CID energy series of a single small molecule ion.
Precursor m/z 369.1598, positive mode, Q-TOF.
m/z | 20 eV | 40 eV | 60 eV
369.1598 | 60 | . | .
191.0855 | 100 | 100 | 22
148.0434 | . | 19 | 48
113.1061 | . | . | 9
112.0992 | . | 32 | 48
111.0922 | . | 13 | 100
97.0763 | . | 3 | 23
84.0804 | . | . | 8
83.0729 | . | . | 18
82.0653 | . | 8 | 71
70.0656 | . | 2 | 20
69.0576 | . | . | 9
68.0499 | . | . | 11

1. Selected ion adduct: [M+H]+
2. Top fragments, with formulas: 148.0434 C5H10NO2S+, 111.0922 C6H11N2+, 97.0763 C5H9N2+, 83.0729 C5H9N+, 82.0653 C5H8N+, 70.0656 C4H8N+, 68.0499 C4H6N+
3. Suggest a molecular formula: C16H24N4O4S
4. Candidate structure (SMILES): CNC(=O)c1cccc(NC(=O)CN2CCCN(S(C)(=O)=O)CC2)c1
